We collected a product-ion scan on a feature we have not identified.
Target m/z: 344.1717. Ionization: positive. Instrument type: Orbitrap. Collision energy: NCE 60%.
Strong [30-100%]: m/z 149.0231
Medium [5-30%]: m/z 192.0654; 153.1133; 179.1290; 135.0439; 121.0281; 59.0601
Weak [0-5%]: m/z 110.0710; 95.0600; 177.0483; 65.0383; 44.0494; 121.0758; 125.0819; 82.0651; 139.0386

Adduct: [M+H]+
Formula: C17H21N5O3
Smiles: CCNc1cc(NCCNC(=O)c2ccc3c(c2)OCO3)nc(C)n1
